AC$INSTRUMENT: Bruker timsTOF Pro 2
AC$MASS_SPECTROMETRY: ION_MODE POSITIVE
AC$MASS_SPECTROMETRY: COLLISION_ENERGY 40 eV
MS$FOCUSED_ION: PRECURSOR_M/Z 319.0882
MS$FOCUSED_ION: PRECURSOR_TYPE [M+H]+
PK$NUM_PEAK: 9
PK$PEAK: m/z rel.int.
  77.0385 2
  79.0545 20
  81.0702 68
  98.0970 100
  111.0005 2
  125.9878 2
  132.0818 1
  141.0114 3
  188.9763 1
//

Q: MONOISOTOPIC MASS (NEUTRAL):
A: 318.0805
Q: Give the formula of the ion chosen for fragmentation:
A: C13H20ClN2O3S+
Q: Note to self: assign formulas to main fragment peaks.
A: 98.0970 C6H12N+, 81.0702 C6H9+, 79.0545 C6H7+
Q: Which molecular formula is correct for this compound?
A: C13H19ClN2O3S
Q: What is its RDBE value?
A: 5
Q: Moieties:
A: methoxy, primary amine, sulfonamide, benzene ring, aryl chloride
Q: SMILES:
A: NCC1(NS(=O)(=O)c2cc(OC)ccc2Cl)CCCC1
Q: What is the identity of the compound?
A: N-[1-(aminomethyl)cyclopentyl]-2-chloro-5-methoxybenzene-1-sulfonamide
